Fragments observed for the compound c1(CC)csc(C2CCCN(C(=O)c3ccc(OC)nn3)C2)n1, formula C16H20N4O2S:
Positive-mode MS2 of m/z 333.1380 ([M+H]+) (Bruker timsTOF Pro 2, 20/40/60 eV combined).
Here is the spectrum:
[109.0403,0.06]
[126.0379,0.03]
[127.0459,0.03]
[137.0348,0.08]
[150.0378,0.03]
[151.0456,0.03]
[154.0670,0.03]
[164.0538,0.14]
[165.0614,0.17]
[168.0846,0.03]
[178.0691,0.03]
[180.0851,0.70]
[220.1088,0.03]
[333.1387,1.00]
Collision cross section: 172.4
